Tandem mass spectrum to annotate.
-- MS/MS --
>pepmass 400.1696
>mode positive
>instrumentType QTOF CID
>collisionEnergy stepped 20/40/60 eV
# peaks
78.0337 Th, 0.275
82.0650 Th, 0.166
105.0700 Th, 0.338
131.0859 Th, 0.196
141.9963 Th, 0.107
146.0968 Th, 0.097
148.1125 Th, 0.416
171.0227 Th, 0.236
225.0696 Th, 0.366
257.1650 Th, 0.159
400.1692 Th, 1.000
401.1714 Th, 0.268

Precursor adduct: [M+H]+
Formula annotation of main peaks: 148.1125 C10H14N+; 105.0700 C8H9+; 78.0337 C5H4N+
Based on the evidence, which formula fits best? C21H25N3O3S
What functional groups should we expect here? amide, sulfonamide, benzene ring, pyridine, piperidine
State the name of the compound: 2-[1-(pyridine-3-sulfonyl)piperidine-4-carbonyl]-2,3,4,5-tetrahydro-1H-2-benzazepine
Suggested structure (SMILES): O=C(C1CCN(S(=O)(=O)c2cccnc2)CC1)N1CCCc2ccccc2C1
